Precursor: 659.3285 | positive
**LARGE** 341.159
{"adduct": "[2M+Na]+", "neutral_mass": "318.1692", "formula": "C16H22N4O3", "instrument": "Bruker timsTOF Pro 2", "collision_energy": "40 eV", "ccs": "256.0"}
